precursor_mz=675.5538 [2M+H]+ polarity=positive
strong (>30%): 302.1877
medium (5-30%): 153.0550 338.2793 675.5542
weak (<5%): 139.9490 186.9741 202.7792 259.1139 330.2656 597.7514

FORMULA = C19H35N3O2
SMILES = CC(C)N1CCN(C2CCN(C(=O)CC3(O)CCCCC3)C2)CC1
INSTRUMENT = Bruker timsTOF Pro 2
COLLISION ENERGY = 20 eV
CCS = 256.2
